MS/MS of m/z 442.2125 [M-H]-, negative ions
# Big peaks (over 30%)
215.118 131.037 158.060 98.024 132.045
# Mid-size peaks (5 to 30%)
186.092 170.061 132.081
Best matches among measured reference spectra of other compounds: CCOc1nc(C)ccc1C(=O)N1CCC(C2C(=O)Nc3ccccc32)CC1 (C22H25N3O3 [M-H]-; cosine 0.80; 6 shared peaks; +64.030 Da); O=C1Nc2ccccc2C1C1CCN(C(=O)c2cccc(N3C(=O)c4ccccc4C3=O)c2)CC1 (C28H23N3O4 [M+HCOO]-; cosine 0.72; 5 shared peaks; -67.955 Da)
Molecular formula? C27H29N3O3
Major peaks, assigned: 215.118 C13H15N2O-; 186.092 C12H12NO-; 170.061 C11H8NO-; 158.060 C10H8NO-; 132.081 C9H10N-; 132.045 C8H6NO-; 131.037 C8H5NO-; 98.024 C4H4NO2-
Report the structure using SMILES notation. O=C1Nc2ccccc2C1C1CCN(C(=O)C2CC(=O)N(c3ccc4c(c3)CCC4)C2)CC1
Which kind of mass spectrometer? Orbitrap ID-X
CE: 60% (normalized)
